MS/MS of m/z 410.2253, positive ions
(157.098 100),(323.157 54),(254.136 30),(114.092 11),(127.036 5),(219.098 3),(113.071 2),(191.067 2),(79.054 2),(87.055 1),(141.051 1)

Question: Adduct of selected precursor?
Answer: [M+H]+
Question: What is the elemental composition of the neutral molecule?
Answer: C21H29F2N3O3
Question: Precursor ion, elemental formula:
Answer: C21H30F2N3O3+
Question: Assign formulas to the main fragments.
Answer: 323.157 C17H21F2N2O2+, 254.136 C14H18F2NO+, 157.098 C7H13N2O2+, 127.036 C7H5F2+, 114.092 C6H12NO+
Question: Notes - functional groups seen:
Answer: alcohol; tertiary amine; urea; benzene ring; piperidine; morpholine; pyrrolidine
Question: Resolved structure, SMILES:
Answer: O=C(NCCN1CCOCC1)N1C2CCC1CC(O)(Cc1ccc(F)cc1F)C2
Question: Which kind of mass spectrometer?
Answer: Bruker timsTOF Pro 2
Question: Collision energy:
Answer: 40 eV
Question: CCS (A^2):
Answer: 192.8
